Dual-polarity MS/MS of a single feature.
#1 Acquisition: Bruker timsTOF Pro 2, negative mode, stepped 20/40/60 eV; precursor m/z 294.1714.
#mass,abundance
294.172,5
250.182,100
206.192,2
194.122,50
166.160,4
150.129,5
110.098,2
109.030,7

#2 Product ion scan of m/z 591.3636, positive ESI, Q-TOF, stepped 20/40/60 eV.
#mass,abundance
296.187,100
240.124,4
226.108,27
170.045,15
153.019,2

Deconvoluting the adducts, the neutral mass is 295.1787 from 294.1714 as [M-H]-; 295.1782 from 591.3636 as [2M+H]+.
{"formula": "C16H25NO4", "fragments": "from the [2M+H]+ precursor, 296.187 C16H26NO4+, 240.124 C12H18NO4+, 226.108 C11H16NO4+, 170.045 C7H8NO4+", "smiles": "Cc1cc(C(=O)N(CC(C)C)CC(C)(C)C)oc1C(=O)O"}
